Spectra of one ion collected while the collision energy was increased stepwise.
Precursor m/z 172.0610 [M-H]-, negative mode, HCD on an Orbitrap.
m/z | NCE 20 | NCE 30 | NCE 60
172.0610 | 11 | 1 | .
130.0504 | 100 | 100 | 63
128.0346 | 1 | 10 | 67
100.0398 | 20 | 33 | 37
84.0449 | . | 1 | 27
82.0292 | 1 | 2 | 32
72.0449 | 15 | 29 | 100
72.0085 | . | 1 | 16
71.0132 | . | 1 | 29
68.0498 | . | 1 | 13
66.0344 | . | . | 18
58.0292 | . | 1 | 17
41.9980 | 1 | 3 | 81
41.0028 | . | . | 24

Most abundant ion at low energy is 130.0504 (C5H8NO3-); at high energy it is 72.0449 (C3H6NO-).
Which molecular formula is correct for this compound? C7H11NO4
Class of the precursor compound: Amino acids, peptides, and analogues
Write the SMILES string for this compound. CC(=O)N1CC(O)CC1C(=O)O
